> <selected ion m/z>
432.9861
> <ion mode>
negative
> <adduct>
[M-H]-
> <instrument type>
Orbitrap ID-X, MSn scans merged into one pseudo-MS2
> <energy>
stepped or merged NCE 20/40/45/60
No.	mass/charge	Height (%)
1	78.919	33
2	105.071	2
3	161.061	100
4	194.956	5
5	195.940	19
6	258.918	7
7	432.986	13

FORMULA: C18H15BrN2O4S
SMILES: Cc1cc2c(cc1C)C(C(=O)NS(=O)(=O)c1cc(Br)cc(C#N)c1)CO2
